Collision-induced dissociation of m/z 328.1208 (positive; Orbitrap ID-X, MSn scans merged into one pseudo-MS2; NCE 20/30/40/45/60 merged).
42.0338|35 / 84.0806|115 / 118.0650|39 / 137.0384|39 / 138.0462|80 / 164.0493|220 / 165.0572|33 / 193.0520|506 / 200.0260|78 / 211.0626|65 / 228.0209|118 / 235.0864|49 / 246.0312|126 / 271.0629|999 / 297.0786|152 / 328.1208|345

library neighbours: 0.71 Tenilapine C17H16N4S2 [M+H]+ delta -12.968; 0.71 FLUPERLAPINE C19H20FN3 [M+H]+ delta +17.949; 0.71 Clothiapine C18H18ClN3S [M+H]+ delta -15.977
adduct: [M+H]+
formula: C18H18ClN3O
precursor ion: C18H19ClN3O+
fragments: 297.0786 C17H14ClN2O+, 271.0629 C15H12ClN2O+, 228.0209 C13H7ClNO+, 193.0520 C10H10ClN2+, 164.0493 C12H6N+
rdbe: 11
smiles: c1cc2c(cc1Cl)C(N1CCN(C)CC1)=Nc1ccccc1O2
name: loxapine
